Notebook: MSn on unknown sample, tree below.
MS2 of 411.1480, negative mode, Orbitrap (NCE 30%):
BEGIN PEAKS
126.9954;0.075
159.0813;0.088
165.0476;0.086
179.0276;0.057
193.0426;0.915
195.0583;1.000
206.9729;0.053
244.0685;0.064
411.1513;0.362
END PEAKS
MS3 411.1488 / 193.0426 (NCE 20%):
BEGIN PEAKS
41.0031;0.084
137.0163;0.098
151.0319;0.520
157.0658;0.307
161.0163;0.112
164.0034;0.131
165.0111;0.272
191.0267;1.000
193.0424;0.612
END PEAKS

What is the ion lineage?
C23H24ClN2O3-, minus C12H14N2O2 gives C11H10ClO-
{"adduct": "[M-H]-", "formula": "C23H25ClN2O3", "smiles": "CN1C(=O)CCc2cc(C(=O)NCC3(c4ccc(Cl)cc4)CCOCC3)ccc21"}
